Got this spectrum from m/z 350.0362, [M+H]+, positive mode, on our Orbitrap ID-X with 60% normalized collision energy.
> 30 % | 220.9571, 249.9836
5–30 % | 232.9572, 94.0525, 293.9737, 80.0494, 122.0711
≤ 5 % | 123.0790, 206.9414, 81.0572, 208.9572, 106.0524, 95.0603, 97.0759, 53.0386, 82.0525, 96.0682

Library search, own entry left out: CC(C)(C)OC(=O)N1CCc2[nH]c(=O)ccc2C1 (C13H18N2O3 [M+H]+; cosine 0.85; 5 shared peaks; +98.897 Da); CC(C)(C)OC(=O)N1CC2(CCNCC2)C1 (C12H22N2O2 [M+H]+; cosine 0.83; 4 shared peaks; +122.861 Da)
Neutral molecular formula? C11H16IN3O2
For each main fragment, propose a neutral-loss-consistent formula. 293.9737 C7H9IN3O2+; 249.9836 C6H9IN3+; 232.9572 C6H6IN2+; 220.9571 C5H6IN2+; 94.0525 C5H6N2+
Does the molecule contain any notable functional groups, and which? carbamate; imidazole
Annotated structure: CC(C)(C)OC(=O)N1CCc2nc(I)[nH]c2C1
